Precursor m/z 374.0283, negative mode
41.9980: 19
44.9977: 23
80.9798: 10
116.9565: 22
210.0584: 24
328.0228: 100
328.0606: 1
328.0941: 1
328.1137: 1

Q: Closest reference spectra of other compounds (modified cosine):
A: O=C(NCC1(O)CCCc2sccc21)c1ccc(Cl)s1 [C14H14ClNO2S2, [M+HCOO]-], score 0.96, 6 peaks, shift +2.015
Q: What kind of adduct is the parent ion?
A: [M+HCOO]-
Q: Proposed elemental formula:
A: C14H16ClNO2S2
Q: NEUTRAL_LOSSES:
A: CH2O2 (formic acid from the adduct) to 328.0228
Q: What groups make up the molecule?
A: amide, alcohol, thiophene, aryl chloride
Q: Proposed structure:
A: O=C(NCCC(CCO)c1cccs1)c1ccc(Cl)s1
Q: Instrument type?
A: Orbitrap ID-X
Q: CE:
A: merged NCE 15/20/60
